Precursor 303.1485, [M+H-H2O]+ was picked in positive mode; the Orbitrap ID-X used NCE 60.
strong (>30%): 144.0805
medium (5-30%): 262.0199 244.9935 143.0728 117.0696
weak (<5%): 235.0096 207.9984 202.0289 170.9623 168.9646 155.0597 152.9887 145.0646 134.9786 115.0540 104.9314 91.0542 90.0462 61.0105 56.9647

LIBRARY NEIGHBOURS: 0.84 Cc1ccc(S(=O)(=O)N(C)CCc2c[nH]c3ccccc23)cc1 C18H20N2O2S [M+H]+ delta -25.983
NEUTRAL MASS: 320.1525
CANDIDATE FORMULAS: C15H21ClN6 (+0.5 ppm), C20H20N2O2 (-2.2 ppm), C13H17FN8O (+2.7 ppm); 16 CHNOPSFCl formulas within 5 ppm
FORMULA: C20H20N2O2
SMILES: O=C(CCC(=O)c1ccccc1)NCCc1c[nH]c2ccccc12
